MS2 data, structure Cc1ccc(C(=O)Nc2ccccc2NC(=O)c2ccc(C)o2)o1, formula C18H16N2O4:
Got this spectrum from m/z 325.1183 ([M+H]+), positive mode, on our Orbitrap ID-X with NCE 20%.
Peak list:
[[91.0537,2] [109.0280,100] [199.0866,55] [231.0569,2] [243.0768,20] [307.1085,5] [325.1196,2]]
